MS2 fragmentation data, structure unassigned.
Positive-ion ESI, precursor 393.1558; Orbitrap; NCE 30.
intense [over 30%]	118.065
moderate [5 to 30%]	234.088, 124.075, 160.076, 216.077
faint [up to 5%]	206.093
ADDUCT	[M+H]+
FORMULA	C21H20N4O4
SMILES	COc1ccccc1NC(=O)Cc1noc(C2Cc3ccccc3N2C(C)=O)n1
